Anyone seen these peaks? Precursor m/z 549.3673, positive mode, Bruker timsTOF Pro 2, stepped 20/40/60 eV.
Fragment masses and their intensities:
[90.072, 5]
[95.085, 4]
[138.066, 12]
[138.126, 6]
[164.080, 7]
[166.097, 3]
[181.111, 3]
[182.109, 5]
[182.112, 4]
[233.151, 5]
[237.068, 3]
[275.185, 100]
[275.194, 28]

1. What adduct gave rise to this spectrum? [2M+H]+
2. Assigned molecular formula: C15H22N4O
3. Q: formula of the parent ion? C30H45N8O2+
4. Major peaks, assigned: 275.185 C15H23N4O+, 138.126 C9H16N+, 138.066 C6H8N3O+, 95.085 C7H11+
5. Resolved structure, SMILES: O=C(c1cc[nH]n1)N1CCN(C2CC3CCC2C3)CC1
